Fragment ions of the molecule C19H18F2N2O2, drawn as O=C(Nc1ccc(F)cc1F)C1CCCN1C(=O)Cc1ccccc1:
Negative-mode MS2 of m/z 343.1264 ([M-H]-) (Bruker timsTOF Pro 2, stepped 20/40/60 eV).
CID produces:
Tall, >30%	225.085,205.078
Medium, 5-30%	343.128,214.088,185.071,136.020,128.031
Short, <5%	323.120,177.048,176.039,135.036,126.036
